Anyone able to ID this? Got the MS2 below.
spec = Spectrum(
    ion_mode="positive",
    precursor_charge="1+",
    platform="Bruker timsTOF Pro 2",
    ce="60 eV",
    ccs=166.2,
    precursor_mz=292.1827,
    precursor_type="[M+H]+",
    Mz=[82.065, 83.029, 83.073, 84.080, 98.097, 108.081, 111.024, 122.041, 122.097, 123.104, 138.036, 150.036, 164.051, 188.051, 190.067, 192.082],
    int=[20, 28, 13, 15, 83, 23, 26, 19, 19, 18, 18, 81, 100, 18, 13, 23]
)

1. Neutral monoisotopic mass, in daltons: 291.1747
2. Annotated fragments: 192.082 C11H11FNO+, 164.051 C9H7FNO+, 150.036 C8H5FNO+, 108.081 C7H10N+, 98.097 C6H12N+
3. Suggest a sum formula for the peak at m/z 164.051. C9H7FNO+
4. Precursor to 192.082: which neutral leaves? C5H12N2
5. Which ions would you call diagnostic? 84.080 = tetrahydropyridinium (piperidine type)
6. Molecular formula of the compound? C16H22FN3O
7. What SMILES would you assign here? C1C(c2nc3ccc(F)cc3o2)CCCN1CC(C)(C)N
